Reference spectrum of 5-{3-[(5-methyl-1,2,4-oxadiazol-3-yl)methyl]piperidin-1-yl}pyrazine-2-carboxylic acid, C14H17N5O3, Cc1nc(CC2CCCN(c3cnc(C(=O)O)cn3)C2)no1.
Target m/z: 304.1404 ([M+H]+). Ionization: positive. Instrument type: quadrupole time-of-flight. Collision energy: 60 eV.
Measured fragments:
strong (>30%): 81.070 [C6H9+] 91.055 93.058 94.065 [C6H8N+] 108.082 162.104 [C9H12N3+]
medium (5-30%): 77.039 [C6H5+] 79.030 [C4H3N2+] 79.055 [C6H7+] 80.050 [C5H6N+] 95.060 [C5H7N2+] 95.074 [C6H9N+] 108.070 [C6H8N2+] 109.078 [C6H9N2+] 123.056 [C6H7N2O+] 123.092 [C7H11N2+]
Ion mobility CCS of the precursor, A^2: 169.9
